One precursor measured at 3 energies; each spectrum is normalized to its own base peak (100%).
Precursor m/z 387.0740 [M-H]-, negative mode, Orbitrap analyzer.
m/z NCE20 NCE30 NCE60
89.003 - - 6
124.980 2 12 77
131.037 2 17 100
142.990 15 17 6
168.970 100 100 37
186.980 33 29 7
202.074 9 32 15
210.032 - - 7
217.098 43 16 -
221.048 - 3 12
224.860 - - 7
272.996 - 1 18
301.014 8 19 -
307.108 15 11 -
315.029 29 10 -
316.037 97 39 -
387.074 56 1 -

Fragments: 316.037 C16H11ClNO4-, 307.108 C18H15N2O3-, 221.048 C11H10ClN2O-, 217.098 C12H13N2O2-, 202.074 C11H10N2O2-, 142.990 C6H4ClO2-, 124.980 C6H2ClO-
Formula: C19H17ClN2O5
Smiles: CCNC(=O)c1noc(-c2cc(Cl)c(O)cc2O)c1-c1ccc(OC)cc1
